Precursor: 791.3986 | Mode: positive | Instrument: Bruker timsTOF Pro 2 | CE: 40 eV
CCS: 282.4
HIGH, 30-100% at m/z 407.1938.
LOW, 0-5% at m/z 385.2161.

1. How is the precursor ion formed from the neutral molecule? [2M+Na]+
2. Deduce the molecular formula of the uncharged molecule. C22H28N2O4
